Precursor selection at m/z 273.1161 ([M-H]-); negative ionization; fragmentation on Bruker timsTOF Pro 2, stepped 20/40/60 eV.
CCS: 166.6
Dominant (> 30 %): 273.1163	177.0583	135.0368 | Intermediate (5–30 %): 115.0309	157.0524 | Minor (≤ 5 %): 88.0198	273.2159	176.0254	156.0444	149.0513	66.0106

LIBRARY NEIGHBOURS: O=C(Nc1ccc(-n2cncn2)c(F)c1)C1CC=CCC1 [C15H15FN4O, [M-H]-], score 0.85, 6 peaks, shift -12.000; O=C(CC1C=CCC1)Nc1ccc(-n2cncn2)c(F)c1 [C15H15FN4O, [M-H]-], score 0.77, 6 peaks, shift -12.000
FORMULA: C14H15FN4O
PRECURSOR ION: C14H14FN4O-
FRAGMENTS: 177.0583 C8H6FN4-; 157.0524 C8H5N4-
SMILES: CC1(C)CC1C(=O)Nc1ccc(-n2cncn2)c(F)c1
